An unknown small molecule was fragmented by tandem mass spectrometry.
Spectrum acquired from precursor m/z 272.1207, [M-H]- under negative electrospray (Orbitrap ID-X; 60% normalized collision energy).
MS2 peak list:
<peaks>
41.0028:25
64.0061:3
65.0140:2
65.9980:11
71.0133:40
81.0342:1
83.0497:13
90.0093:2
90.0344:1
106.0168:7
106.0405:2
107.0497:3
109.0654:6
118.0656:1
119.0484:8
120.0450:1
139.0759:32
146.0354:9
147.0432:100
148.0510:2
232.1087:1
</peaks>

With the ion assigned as [M-H]-, the free molecule has mass 272.1207 + 1.0073 = 273.1280.
A 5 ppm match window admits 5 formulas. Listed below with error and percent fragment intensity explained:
C15H16FN3O +0.9 ppm, 73%
C7H20FN5O3S +3.3 ppm, 43%
C12H17F2N3O2 -3.3 ppm, 96%
The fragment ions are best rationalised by C12H17F2N3O2 (delta -3.3 ppm, RDBE 5).
Key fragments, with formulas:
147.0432 C7H5N3O-, loss of C5H11F2O
146.0354 C7H4N3O-, loss of C5H12F2O
119.0484 C6H5N3-, loss of C6H11F2O2
109.0654 C7H9O-, loss of C5H7F2N3O
107.0497 C7H7O-, loss of C5H9F2N3O
106.0168 C5H2N2O-, loss of C7H14F2NO
83.0497 C5H7O-, loss of C7H9F2N3O
41.0028 C2HO-, loss of C10H15F2N3O
Substructures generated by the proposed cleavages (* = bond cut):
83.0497 *C1CCOCC1
It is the C12H17F2N3O2 compound drawn as Cc1[nH]nc(C(F)F)c1NC(=O)CC1CCOCC1.
